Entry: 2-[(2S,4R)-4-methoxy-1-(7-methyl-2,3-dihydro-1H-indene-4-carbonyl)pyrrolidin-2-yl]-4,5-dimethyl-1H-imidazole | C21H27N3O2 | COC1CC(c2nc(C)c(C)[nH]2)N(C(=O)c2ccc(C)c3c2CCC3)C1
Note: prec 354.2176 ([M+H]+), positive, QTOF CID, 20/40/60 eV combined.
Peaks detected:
(91.0550, 9) [C7H7+] (116.0626, 7) [C9H8+] (129.0705, 3) [C10H9+] (131.0862, 18) [C10H11+] (147.0925, 100) [C9H11N2+] (159.0812, 43) [C11H11O+] (322.1917, 5) [C20H24N3O+] (354.2181, 45) [C21H28N3O2+]
